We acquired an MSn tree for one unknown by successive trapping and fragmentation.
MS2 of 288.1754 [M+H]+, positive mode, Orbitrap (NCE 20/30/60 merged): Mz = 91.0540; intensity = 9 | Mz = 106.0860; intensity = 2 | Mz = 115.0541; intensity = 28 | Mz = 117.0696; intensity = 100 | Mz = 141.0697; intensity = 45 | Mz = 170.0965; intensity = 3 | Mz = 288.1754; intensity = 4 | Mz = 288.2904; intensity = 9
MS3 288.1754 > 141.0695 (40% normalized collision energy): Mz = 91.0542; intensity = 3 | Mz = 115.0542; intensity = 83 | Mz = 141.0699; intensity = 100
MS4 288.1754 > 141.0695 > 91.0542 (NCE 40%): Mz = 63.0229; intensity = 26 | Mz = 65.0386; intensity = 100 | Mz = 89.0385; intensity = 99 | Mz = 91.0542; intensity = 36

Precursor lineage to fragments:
C21H22N+ -(C10H13N)-> C11H9+ -(C4H2)-> C7H7+
- Which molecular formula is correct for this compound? C21H21N
- What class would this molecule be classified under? Benzenoids > Naphthalenes
- What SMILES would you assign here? C(=Cc1ccccc1)CN(C)Cc1cccc2ccccc12
- Give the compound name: Naftifine
